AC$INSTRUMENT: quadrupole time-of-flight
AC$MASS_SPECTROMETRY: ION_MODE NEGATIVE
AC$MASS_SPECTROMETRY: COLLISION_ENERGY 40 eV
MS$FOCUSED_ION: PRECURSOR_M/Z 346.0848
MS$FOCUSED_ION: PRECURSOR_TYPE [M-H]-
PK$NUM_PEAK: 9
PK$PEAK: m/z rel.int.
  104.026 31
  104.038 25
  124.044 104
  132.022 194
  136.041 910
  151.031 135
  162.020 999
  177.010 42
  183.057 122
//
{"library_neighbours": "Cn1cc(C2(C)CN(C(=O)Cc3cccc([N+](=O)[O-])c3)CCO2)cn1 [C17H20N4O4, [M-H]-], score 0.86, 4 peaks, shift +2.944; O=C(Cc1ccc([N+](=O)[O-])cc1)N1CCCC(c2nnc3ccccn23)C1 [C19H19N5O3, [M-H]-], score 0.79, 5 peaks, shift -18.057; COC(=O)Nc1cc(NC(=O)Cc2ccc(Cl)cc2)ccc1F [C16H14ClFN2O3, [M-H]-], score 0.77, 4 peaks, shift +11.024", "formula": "C16H14FN3O5", "precursor_ion": "C16H13FN3O5-", "smiles": "COC(=O)Nc1cc(NC(=O)Cc2ccc([N+](=O)[O-])cc2)ccc1F"}
